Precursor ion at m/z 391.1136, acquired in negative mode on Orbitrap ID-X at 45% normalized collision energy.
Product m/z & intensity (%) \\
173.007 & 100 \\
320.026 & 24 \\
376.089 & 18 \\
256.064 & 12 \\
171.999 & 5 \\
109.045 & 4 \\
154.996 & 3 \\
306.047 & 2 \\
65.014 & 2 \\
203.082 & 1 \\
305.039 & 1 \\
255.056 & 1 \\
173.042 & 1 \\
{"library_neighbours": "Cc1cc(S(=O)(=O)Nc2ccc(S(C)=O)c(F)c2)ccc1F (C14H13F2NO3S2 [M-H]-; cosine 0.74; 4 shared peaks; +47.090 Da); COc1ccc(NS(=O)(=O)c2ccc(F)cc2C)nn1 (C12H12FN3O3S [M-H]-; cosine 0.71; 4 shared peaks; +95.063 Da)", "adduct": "[M-H]-", "candidate_formulas": "C19H21FN2O4S (+0.7 ppm), C15H24ClF3O6 (-1.2 ppm), C12H18F6N6S (-2.3 ppm), C13H24Cl2F2N4O3 (+3.9 ppm), C16H20ClF3N4O2 (-4.6 ppm); 79 CHNOPSFCl formulas within 5 ppm", "formula": "C19H21FN2O4S", "precursor_ion": "C19H20FN2O4S-", "groups": "lactam; aniline nitrogen; sulfonamide; benzene ring; aryl fluoride", "smiles": "C1(C)(C)COc2ccc(NS(=O)(=O)c3ccc(F)cc3C)cc2N(C)C1=O"}
